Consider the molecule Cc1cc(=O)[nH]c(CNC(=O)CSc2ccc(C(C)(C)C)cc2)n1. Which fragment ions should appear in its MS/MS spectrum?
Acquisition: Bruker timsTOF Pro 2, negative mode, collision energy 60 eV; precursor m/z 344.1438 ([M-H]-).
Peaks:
Mz 109.041 Int 100 "C5H5N2O-"
Mz 138.067 Int 87 "C6H8N3O-"
Mz 149.043 Int 69 "C9H9S-"
Mz 150.050 Int 47 "C9H10S-"
Mz 165.074 Int 34 "C10H13S-"
Mz 122.048 Int 4 "C6H6N2O-"
Mz 136.052 Int 3 "C6H6N3O-"
